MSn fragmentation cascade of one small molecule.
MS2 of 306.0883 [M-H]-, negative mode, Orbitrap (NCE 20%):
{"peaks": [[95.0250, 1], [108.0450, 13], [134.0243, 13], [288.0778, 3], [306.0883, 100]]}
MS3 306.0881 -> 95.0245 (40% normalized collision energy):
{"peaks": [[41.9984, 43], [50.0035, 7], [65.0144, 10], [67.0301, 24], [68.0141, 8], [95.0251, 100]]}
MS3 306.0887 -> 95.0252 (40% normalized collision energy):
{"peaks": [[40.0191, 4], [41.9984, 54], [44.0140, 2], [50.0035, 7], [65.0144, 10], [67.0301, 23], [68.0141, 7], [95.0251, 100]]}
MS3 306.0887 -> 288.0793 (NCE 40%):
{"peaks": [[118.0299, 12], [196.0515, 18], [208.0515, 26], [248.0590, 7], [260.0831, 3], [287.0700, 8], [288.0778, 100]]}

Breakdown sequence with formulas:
C17H12N3O3- -(C13H9NO2)-> C4H3N2O-
C17H12N3O3- -(C13H9NO2)-> C4H3N2O-
C17H12N3O3- -(H2O)-> C17H10N3O2-
Question: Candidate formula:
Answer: C17H13N3O3
Question: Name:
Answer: N-(2-hydroxyphenyl)-3-(pyrazin-2-yloxy)benzamide
Question: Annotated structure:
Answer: O=C(Nc1ccccc1O)c1cccc(Oc2cnccn2)c1
